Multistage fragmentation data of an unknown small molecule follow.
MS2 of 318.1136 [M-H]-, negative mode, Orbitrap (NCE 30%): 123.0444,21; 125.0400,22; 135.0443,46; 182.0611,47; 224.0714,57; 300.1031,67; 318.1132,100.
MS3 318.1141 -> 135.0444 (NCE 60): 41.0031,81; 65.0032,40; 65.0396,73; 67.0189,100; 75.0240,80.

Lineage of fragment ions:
C17H17FNO4- -(C9H10FNO2)-> C8H7O2-
Question: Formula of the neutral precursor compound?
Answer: C17H18FNO4
Question: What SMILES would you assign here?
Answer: COc1ccc(C(=O)NCC2(O)CCCc3occc32)cc1F
